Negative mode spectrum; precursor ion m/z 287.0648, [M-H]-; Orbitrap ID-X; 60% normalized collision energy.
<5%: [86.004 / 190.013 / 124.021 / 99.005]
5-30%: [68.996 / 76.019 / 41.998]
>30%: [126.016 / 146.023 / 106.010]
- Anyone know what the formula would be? C12H11F3N2O3
- Propose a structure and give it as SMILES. O=C(O)C1CCN(C(=O)c2ccc(C(F)(F)F)cn2)C1
